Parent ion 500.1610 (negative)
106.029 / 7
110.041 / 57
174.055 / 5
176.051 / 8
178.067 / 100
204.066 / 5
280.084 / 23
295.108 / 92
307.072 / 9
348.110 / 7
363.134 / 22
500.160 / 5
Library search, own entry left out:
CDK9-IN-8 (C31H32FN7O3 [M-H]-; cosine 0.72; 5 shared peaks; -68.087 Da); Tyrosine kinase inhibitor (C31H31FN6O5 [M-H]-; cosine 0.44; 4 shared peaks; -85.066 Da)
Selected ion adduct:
[M-H]-
Give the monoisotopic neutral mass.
501.1700
Elemental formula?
C28H24FN3O5
Top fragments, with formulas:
295.108 C17H15N2O3-; 178.067 C10H9FNO-; 110.041 C6H5FN-
Chemical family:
Organic oxygen compounds > Organooxygen compounds > Ethers
What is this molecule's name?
Cabozantinib
Give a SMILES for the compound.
COc1cc2nccc(Oc3ccc(NC(=O)C4(C(=O)Nc5ccc(F)cc5)CC4)cc3)c2cc1OC
Instrument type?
Orbitrap ID-X
Which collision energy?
45% (normalized)
